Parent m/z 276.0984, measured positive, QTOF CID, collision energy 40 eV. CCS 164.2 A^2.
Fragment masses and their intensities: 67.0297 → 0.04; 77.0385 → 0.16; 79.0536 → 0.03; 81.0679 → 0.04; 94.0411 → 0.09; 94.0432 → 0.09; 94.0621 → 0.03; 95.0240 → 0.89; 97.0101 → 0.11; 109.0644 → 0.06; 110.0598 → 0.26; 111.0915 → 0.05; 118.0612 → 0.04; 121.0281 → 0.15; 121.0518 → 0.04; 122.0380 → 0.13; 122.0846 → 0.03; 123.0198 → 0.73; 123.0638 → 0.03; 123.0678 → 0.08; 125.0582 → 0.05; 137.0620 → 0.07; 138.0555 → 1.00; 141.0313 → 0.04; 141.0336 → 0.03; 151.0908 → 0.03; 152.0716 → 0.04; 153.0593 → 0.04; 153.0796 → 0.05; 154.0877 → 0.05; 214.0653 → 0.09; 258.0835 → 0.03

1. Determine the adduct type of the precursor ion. [M+H]+
2. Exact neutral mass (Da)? 275.0906
3. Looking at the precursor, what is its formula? C13H14N3O4+
4. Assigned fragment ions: 138.0555 C7H8NO2+; 123.0198 C5H3N2O2+; 122.0380 C7H6O2+; 121.0281 C7H5O2+; 110.0598 C6H8NO+; 95.0240 C4H3N2O+; 94.0432 C6H6O+; 77.0385 C6H5+
5. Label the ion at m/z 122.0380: C7H6O2+
6. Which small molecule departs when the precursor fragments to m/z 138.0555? C6H6N2O2
7. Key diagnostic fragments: 77.0385 = phenyl
8. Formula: C13H13N3O4
9. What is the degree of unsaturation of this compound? 9
10. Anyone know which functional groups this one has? amide, methoxy, benzene ring
11. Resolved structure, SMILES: c1cc(=O)[nH]nc1C(=O)Nc1ccc(OC)c(OC)c1
